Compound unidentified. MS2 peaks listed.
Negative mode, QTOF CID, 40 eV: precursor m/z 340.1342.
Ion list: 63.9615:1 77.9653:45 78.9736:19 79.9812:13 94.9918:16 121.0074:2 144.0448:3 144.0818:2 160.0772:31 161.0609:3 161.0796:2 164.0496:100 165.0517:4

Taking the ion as [M-H]-, the neutral mass is 340.1342 + 1.0073 = 341.1415 Da.
Even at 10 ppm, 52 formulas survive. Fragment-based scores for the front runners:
C15H23N3O4S +1.6 ppm, 98%
C12H24FN3O5S -1.7 ppm, 85%
C11H22F2N5O3P -4.0 ppm, 77%
C10H24ClN7O2S +4.1 ppm, 84%
C9H24N7O3PS +4.6 ppm, 100%
Parsimony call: C15H23N3O4S (+1.6 ppm, RDBE 6) beats C9H24N7O3PS, which covers the fragments equally but needs more heteroatom kinds.
Observed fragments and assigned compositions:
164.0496 C4H10N3O2S-, loss of C11H12O2
160.0772 C10H10NO-, loss of C5H12N2O3S
94.9918 H3N2O2S-, loss of C15H19NO2
78.9736 HNO2S-, loss of C15H21N2O2
77.9653 NO2S-, loss of C15H22N2O2
Cleaved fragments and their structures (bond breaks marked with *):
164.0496 *N1CCN(S(N)(=O)=O)CC1
94.9918 *N(*)S(N)(=O)=O
78.9736 *S(N)(=O)=O
77.9653 *S(N)(=O)=O
Formula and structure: C15H23N3O4S; COc1ccccc1C(C)CC(=O)N1CCN(S(N)(=O)=O)CC1
